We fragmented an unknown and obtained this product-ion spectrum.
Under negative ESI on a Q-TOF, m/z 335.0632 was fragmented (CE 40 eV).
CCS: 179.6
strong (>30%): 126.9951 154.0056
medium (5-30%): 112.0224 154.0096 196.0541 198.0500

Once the [M-H]- adduct is accounted for, M = 335.0632 + 1.0073 = 336.0705 Da.
formula_candidates=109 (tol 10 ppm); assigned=C16H17ClN2O2S; error=+1.6 ppm; rdbe=9
Fragment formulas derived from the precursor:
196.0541 C10H11ClNO-, loss of C6H5NOS
154.0056 C7H5ClNO-, loss of C9H11NOS
126.9951 C6H4ClO-, loss of C10H12N2OS
112.0224 C5H6NS-, loss of C11H10ClNO2
Matched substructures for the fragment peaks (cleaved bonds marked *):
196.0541 *NC1CCCOc2cc(Cl)ccc21
126.9951 *Oc1cc(Cl)ccc1*
112.0224 *NCc1ccsc1
Structure: Clc1ccc2c(c1)OCCCC2NC(=O)NCc1ccsc1 (C16H17ClN2O2S).
